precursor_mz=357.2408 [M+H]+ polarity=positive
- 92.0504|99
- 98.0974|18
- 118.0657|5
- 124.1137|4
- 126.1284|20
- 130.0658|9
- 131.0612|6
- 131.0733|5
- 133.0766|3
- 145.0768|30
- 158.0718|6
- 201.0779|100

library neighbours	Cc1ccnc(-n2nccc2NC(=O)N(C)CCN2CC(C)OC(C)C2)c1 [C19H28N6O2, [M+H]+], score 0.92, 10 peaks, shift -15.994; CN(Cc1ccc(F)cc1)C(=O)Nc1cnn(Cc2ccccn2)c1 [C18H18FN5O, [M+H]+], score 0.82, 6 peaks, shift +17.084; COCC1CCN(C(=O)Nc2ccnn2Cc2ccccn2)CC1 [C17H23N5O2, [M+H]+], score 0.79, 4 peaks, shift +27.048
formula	C19H28N6O
rdbe	9
smiles	c1(-n2nccc2NC(=O)N(C)CCC2CCCCN2C)cc(C)ccn1
instrument	Bruker timsTOF Pro 2
collision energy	60 eV
ccs	189.3
